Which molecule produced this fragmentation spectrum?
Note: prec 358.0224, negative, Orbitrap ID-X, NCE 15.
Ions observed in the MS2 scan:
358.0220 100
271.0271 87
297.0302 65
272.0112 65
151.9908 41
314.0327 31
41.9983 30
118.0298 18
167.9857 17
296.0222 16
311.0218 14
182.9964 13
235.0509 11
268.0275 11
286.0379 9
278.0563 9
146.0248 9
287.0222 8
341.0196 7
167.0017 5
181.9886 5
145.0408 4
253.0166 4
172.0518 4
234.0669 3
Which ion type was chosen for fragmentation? [M-H]-
Which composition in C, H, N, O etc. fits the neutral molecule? C16H10ClN3O5
Inferred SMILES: O=C1NC(=O)C(c2ccccc2[N+](=O)[O-])=C1Nc1ccc(O)c(Cl)c1
Can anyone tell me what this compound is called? 3-[(3-chloro-4-hydroxyphenyl)amino]-4-(2-nitrophenyl)-2,5-dihydro-1H-pyrrole-2,5-dione
